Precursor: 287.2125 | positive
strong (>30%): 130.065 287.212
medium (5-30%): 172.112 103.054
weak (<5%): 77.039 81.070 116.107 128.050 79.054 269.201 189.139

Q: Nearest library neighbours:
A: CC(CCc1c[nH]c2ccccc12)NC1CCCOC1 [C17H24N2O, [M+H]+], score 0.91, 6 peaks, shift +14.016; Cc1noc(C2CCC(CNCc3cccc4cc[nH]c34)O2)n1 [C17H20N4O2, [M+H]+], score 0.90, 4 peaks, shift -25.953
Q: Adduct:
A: [M+H]+
Q: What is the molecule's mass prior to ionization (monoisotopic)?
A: 286.2045
Q: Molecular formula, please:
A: C18H26N2O
Q: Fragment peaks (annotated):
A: 172.112 C12H14N+, 130.065 C9H8N+, 81.070 C6H9+, 77.039 C6H5+
Q: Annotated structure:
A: CC(CCc1c[nH]c2ccccc12)NC1CCCC(O)C1
Q: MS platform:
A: Bruker timsTOF Pro 2
Q: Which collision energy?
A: 20/40/60 eV combined
Q: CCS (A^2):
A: 166.4
